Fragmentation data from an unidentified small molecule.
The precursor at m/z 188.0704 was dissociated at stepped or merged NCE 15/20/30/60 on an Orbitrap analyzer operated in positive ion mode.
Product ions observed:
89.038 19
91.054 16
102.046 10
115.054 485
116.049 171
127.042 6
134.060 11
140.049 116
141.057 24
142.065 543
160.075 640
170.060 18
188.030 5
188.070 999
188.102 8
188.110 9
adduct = [M+H]+
neutral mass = 187.0633
precursor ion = C11H10NO2+
fragments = 160.075 C10H10NO+; 142.065 C10H8N+; 140.049 C10H6N+
neutral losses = CO (carbon monoxide) to 160.075, CH2O2 (formic acid (or H2O + CO)) to 142.065
formula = C11H9NO2
rdbe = 8
groups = carboxylic acid, benzene ring, pyridine
smiles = Cc1ccc2nc(C(=O)O)ccc2c1
